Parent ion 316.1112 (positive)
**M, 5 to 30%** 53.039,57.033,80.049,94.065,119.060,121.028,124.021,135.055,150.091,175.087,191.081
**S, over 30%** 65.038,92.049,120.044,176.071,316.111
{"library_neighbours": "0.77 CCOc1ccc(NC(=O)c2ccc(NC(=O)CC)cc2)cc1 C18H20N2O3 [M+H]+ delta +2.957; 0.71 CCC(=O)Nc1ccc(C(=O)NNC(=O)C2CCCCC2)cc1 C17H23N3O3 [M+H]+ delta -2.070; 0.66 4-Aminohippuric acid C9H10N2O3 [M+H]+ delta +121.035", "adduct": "[M+H]+", "candidate_formulas": "C16H17N3O2S (-0.7 ppm), C13H21ClF3NS (+1.2 ppm), C8H19ClFN7OS (-1.6 ppm), C24H13N (-2.8 ppm); 24 CHNOPSFCl formulas within 5 ppm", "formula": "C16H17N3O2S", "groups": "amide, benzene ring, thiophene", "smiles": "CCC(=O)Nc1ccc(C(=O)NN=Cc2sccc2C)cc1", "instrument": "Orbitrap ID-X, MSn scans merged into one pseudo-MS2", "collision_energy": "stepped or merged NCE 20/30/40/60"}
